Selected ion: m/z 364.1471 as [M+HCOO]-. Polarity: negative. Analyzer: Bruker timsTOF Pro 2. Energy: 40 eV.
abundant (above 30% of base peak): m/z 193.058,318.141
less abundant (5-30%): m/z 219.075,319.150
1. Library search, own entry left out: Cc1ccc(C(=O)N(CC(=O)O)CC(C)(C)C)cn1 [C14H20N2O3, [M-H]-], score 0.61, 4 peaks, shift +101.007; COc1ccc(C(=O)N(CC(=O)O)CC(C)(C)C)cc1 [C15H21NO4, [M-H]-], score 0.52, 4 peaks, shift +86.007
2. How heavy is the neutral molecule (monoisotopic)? 319.1496
3. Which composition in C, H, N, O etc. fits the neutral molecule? C17H19F2N3O
4. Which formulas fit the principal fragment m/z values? 318.141 C17H18F2N3O-, 219.075 C12H9F2N2-, 193.058 C10H7F2N2-
5. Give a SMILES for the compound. CC(=O)NC1CCCN(c2cc(C)nc3c(F)c(F)ccc23)C1
6. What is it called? N-[1-(7,8-difluoro-2-methylquinolin-4-yl)piperidin-3-yl]acetamide
